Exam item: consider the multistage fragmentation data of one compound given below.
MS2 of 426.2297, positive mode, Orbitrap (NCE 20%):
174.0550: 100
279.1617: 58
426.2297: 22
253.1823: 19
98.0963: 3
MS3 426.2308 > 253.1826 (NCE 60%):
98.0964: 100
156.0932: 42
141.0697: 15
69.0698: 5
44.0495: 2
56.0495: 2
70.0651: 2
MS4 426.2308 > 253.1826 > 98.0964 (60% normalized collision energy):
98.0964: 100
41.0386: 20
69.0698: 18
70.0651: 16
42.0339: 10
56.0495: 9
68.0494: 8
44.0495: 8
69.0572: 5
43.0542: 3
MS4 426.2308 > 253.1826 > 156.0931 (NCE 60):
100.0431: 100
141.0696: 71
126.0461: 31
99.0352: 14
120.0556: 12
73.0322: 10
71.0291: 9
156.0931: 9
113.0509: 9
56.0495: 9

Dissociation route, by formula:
C23H29FN5O2+ -(C10H7NO2)-> C13H22FN4+ -(C7H10FN3)-> C6H12N+
C23H29FN5O2+ -(C10H7NO2)-> C13H22FN4+ -(C6H11N)-> C7H11FN3+
adduct: [M+H]+
formula: C23H28FN5O2
smiles: Fc1c(CC)ncnc1N(C)CC1CCN(C(=O)c2[nH]c3ccccc3c2OC)CC1
